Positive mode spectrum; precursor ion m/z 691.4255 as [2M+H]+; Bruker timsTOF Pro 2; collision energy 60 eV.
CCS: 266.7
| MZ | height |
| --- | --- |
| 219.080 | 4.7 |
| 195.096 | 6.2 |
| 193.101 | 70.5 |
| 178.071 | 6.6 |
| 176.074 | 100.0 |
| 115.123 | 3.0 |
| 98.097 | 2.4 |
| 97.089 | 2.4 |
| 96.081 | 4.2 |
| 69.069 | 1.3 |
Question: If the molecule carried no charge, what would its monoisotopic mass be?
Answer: 345.2086
Question: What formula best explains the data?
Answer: C16H31N3O3S
Question: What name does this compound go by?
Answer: 1-cyclooctyl-3-(1-methanesulfonyl-3-methylpiperidin-4-yl)urea
Question: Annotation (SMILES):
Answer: CC1CN(S(C)(=O)=O)CCC1NC(=O)NC1CCCCCCC1
